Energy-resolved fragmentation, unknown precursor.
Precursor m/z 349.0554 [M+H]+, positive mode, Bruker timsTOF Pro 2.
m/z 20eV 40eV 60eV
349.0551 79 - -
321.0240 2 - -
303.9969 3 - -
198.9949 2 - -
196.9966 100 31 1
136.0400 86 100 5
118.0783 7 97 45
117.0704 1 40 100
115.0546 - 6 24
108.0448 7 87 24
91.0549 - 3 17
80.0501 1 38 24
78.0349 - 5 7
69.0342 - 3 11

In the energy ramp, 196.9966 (C9H10Br+) starts as the base peak and 117.0704 (C9H9+) ends as it.
FORMULA: C16H17BrN2O2
SMILES: c1(C(=O)NCCc2cccc(Br)c2C)ncoc1C1CC1
NAME: N-[2-(3-bromo-2-methylphenyl)ethyl]-5-cyclopropyl-1,3-oxazole-4-carboxamide
